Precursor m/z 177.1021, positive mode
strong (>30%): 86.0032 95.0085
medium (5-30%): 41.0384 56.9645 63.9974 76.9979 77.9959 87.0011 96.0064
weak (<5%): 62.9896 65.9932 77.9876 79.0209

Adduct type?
[M+H-H2O]+
Candidate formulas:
C10H14N2O2 (-0.7 ppm), C5H15ClN6 (+3.7 ppm)
State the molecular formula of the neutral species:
C10H14N2O2
What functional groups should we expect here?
carboxylic acid, pyrazole
In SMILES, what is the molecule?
Cc1cc(C(=O)O)nn1C(C)C1CC1
Which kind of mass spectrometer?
Orbitrap ID-X
CE:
NCE 60%
